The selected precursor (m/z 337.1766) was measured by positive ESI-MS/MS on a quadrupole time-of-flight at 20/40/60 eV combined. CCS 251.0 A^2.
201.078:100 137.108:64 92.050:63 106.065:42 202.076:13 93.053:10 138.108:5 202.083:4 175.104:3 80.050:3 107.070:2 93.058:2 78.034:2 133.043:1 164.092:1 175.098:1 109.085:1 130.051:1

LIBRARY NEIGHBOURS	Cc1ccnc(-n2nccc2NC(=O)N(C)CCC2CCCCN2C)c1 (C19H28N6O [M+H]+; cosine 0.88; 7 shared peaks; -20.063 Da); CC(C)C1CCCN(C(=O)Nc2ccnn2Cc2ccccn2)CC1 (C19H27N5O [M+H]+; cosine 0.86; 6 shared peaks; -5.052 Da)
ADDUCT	[M+H]+
NEUTRAL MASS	336.1699
CANDIDATE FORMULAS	C18H20N6O (-1.6 ppm), C12H25ClF4N4 (-3.2 ppm), C12H25ClN6O3 (+4.9 ppm), C10H24F4N6S (-7.7 ppm); 40 CHNOPSFCl formulas within 10 ppm
FORMULA	C18H20N6O
RDBE	12
SMILES	CC(c1ccccn1)N(C)C(=O)Nc1ccn(Cc2ccccn2)n1
NAME	1-methyl-1-[1-(pyridin-2-yl)ethyl]-3-{1-[(pyridin-2-yl)methyl]-1H-pyrazol-3-yl}urea
